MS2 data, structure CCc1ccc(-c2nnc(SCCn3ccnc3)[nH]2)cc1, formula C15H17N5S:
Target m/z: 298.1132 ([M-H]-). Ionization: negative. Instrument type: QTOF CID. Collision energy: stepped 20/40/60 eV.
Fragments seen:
strong (>30%): 204.060 [C10H10N3S-] 230.076 [C12H12N3S-]
medium (5-30%): 67.030 [C3H3N2-] 172.088 [C10H10N3-] 298.114 [C15H16N5S-]
